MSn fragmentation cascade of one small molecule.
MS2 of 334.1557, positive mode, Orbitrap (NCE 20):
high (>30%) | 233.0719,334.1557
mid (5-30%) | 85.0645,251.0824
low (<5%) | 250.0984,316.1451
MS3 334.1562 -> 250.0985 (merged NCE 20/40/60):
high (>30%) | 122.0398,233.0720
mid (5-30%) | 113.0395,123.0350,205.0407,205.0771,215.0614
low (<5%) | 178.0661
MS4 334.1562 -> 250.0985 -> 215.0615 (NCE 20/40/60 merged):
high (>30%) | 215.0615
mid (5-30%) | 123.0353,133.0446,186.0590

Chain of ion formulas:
C17H21FN3O3+ -(C5H8O)-> C12H13FN3O2+ -(H5NO)-> C12H8FN2O+
{"adduct": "[M+H]+", "formula": "C17H20FN3O3", "smiles": "CCOc1cn(-c2ccc(F)cc2)nc1C(=O)NCC1CCCO1"}
